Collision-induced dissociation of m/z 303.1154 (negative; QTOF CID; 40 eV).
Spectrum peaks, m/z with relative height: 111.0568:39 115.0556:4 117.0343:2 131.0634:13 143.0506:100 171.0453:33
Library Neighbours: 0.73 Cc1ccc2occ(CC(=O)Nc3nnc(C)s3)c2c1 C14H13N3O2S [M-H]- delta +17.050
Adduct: [M-H]-
Formula: C16H17FN2O3
Smiles: Cc1oc2ccccc2c1CC(=O)N1CC(F)CC1C(N)=O
